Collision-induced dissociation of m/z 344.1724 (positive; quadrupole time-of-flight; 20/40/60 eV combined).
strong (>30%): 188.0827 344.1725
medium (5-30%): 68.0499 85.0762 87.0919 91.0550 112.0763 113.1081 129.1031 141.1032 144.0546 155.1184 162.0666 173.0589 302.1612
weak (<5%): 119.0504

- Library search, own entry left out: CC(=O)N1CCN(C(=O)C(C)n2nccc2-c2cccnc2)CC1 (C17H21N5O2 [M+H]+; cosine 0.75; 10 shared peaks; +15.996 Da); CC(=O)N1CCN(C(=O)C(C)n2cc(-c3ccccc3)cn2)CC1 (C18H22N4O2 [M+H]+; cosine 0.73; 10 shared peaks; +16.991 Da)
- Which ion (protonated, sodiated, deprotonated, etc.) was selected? [M+H]+
- Formula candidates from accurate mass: C17H21N5O3 (+2.0 ppm), C13H26FNO8 (+2.6 ppm), C13H27ClFN3O4 (-6.7 ppm), C14H25N5O3S (-7.8 ppm), C15H31Cl2NO3 (-8.7 ppm); 42 CHNOPSFCl formulas within 10 ppm
- Molecular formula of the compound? C17H21N5O3
- Give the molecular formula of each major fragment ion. 302.1612 C15H20N5O2+; 188.0827 C10H10N3O+; 87.0919 C4H11N2+
- Predicted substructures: amide; benzene ring; piperazine
- Report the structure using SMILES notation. CC(=O)N1CCN(C(=O)C(C)Oc2cccc(-n3cncn3)c2)CC1
